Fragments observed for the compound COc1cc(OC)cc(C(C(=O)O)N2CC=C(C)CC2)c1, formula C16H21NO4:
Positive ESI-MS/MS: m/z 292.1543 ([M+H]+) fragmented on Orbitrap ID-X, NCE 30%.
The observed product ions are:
98.097 (0.02); 138.068 (0.03); 139.076 (0.02); 148.076 (0.06); 151.076 (0.03); 153.091 (0.16); 178.087 (0.29); 179.071 (0.06); 180.102 (1.00); 195.065 (0.12); 219.138 (0.06); 224.092 (0.06); 248.165 (0.02)
